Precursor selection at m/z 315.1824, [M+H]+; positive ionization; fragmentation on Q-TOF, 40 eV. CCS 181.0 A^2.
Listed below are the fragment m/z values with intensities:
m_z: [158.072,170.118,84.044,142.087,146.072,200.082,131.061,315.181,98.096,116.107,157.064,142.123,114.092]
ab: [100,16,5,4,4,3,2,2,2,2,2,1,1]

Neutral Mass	314.1743
Formula	C17H22N4O2
Smiles	c1cccc2c(NCCC(=O)N3CC(C)OC(C)C3)ncnc12
